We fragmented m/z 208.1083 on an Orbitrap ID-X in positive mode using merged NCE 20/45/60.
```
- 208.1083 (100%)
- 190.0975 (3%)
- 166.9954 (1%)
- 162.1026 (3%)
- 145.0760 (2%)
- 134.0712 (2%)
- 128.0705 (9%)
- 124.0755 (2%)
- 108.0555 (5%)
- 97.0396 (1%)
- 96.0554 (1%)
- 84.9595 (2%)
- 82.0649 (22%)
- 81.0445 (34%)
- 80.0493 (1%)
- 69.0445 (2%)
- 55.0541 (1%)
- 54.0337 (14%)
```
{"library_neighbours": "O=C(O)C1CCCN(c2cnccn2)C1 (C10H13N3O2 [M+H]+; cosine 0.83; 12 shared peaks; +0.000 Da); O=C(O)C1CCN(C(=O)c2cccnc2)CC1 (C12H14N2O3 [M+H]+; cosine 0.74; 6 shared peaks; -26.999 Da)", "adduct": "[M+H]+", "neutral_mass": "207.1008", "formula": "C10H13N3O2", "smiles": "O=C(O)C1CCN(c2cnccn2)CC1"}
